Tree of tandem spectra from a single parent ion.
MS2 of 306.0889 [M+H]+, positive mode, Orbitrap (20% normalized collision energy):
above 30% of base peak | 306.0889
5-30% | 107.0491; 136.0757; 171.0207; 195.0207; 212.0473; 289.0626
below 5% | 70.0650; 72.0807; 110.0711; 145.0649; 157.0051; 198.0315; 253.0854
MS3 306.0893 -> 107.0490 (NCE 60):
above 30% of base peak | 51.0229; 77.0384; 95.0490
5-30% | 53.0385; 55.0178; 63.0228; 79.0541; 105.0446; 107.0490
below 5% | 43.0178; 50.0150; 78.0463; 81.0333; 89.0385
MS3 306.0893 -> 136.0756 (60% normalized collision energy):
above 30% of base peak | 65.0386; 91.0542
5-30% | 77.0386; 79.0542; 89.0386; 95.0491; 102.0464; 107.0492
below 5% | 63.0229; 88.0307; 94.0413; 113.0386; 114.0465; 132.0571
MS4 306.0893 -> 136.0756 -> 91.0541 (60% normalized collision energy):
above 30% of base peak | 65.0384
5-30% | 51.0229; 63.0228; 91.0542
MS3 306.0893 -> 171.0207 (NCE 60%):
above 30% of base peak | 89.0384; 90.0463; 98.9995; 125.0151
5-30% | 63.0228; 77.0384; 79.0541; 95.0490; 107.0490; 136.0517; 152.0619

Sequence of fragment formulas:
C16H17ClNO3+ -(C9H10ClNO2)-> C7H7O+
C16H17ClNO3+ -(C8H7ClO2)-> C8H10NO+ -(CH3NO)-> C7H7+
C16H17ClNO3+ -(C8H9NO)-> C8H8ClO2+
Which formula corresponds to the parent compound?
C16H16ClNO3
Identity:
fenoldopam
Deduced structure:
Oc1ccc(C2CNCCc3c2cc(O)c(O)c3Cl)cc1
